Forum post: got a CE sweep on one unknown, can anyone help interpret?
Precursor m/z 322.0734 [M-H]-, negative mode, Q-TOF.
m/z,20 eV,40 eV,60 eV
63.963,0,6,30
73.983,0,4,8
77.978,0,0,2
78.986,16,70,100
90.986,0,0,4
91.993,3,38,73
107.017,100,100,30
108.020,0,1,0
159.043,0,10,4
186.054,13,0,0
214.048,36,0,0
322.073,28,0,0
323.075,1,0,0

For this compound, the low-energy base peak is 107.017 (C3H7O2S-) and the high-energy base peak is 78.986 (CH3O2S-).
{"formula": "C13H16F3NO3S", "smiles": "c1c(C(F)(F)F)ccc(CNC(=O)C(C)S(C)(=O)=O)c1C"}
